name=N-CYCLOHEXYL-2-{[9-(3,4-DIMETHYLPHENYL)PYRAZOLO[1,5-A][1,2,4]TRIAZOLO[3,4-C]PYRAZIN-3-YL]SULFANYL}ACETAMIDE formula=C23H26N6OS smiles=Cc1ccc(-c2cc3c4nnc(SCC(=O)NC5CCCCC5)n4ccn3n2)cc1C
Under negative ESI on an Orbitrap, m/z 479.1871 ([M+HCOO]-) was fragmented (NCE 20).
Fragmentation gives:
170.0635	100
44.9976	31
433.1799	12
